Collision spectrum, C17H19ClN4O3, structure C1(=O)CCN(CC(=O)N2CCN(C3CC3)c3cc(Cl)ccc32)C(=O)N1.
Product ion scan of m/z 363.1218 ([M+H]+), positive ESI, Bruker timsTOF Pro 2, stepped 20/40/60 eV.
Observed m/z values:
ABUNDANT	127.051 [C5H7N2O2+],155.046,209.085 [C11H14ClN2+]
LESS ABUNDANT	84.045 [C4H6NO+],167.038 [C8H8ClN2+],168.045,174.116 [C11H14N2+]
LOW ABUNDANCE	166.030,173.108,179.038 [C9H8ClN2+],181.054 [C9H10ClN2+],207.069 [C11H12ClN2+]
Collision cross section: 180.7
